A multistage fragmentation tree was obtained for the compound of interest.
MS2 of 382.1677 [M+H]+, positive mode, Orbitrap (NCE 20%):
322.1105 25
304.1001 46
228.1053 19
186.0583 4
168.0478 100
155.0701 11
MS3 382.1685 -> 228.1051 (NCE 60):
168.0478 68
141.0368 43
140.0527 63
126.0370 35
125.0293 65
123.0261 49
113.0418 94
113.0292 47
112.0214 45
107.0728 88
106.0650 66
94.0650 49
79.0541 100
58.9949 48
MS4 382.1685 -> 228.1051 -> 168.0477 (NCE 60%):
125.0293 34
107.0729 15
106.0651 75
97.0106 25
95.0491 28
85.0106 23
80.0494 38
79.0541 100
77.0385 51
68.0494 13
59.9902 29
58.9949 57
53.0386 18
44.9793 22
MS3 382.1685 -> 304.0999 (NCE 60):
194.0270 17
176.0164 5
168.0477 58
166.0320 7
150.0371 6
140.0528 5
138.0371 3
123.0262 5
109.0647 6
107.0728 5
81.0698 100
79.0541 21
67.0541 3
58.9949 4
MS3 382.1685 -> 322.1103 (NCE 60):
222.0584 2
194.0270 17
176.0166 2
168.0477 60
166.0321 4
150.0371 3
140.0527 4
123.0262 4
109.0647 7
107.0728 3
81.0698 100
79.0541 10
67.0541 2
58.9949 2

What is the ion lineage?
C19H28NO5S+ -(C8H10O3)-> C11H18NO2S+ -(C3H8O)-> C8H10NOS+
C19H28NO5S+ -(C3H10O2)-> C16H18NO3S+
C19H28NO5S+ -(C3H8O)-> C16H20NO4S+
{"formula": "C19H27NO5S", "smiles": "C1(C(=O)O)CCCCC1C(=O)Nc1sc(C)c(CC)c1C(=O)OC(C)C"}
